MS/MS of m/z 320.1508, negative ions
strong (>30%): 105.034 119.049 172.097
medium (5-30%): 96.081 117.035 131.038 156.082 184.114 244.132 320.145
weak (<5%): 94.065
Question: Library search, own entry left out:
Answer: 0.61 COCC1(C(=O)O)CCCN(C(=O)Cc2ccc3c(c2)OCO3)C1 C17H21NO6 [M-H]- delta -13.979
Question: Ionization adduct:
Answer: [M-H]-
Question: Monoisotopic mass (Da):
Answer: 321.1576
Question: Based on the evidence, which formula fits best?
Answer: C17H23NO5
Question: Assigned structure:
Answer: COCC1(C(=O)O)CCN(C(=O)C(OC)c2ccccc2)CC1
Question: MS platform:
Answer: Bruker timsTOF Pro 2
Question: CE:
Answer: 40 eV
Question: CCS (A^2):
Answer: 180.7
